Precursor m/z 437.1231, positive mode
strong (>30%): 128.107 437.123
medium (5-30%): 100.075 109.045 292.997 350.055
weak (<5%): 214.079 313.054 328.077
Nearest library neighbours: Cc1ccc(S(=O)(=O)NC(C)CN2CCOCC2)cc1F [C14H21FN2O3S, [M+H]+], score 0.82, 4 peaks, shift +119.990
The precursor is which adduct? [M+H]+
Predicted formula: C21H26BrFN2O2
Which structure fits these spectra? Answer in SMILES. Fc1ccccc1COc1ccc(Br)cc1CNCCCN1CCOCC1
Instrument: Orbitrap ID-X
Collision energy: NCE 20
